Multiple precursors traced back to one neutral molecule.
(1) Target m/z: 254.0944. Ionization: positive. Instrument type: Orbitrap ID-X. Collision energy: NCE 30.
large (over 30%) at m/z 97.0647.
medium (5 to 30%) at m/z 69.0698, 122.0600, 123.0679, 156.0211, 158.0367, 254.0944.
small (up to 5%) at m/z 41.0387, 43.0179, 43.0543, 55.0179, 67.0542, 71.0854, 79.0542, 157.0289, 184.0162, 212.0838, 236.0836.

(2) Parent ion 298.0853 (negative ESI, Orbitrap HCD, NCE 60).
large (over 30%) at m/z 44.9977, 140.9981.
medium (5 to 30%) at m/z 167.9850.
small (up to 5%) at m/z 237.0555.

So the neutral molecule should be 253.0871 from 254.0944 as [M+H]+; 253.0871 from 298.0853 as [M+HCOO]-.
Formula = C13H16ClNO2
Fragments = from the [M+HCOO]- precursor, 237.0555 C12H12ClNO2-, 167.9850 C7H3ClNO2-
Smiles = COc1ccc(NC(=O)C2CC2(C)C)cc1Cl
